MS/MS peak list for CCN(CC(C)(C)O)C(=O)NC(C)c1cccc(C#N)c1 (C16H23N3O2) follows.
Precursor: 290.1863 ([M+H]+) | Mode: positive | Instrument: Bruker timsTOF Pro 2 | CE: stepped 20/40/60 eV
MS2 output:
72.081	5	C4H10N+
77.039	3	C6H5+
85.089	2	C5H11N+
100.113	100	C6H14N+
103.055	10	C8H7+
118.123	10	C6H16NO+
130.066	15	C9H8N+
143.119	5	C7H15N2O+
272.176	31	C16H22N3O+
